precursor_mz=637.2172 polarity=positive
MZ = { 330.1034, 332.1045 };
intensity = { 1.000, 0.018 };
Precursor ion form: [2M+Na]+
Determine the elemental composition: C15H15F2N3O2
Which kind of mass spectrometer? Bruker timsTOF Pro 2
Which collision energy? 20 eV
CCS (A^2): 246.8
